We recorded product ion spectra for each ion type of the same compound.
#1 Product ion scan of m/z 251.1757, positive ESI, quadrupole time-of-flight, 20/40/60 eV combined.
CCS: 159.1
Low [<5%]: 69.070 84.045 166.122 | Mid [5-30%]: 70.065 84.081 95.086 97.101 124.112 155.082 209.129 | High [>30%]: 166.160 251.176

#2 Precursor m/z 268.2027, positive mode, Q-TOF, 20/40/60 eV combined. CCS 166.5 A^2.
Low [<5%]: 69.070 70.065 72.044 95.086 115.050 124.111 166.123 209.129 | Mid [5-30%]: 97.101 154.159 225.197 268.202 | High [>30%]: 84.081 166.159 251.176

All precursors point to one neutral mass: 267.1950 from 251.1757 as [M+H-NH3]+, 267.1954 from 268.2027 as [M+H]+.
Molecular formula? C14H25N3O2. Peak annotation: from the [M+H-NH3]+ precursor, 209.129 C11H17N2O2+; 166.160 C11H20N+; 97.101 C7H13+; 95.086 C7H11+; 84.081 C5H10N+. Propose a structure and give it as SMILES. C(CN(CC=C)CC1CCCCC1)C(=O)NC(N)=O. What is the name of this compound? {3-[(cyclohexylmethyl)(prop-2-en-1-yl)amino]propanoyl}urea.
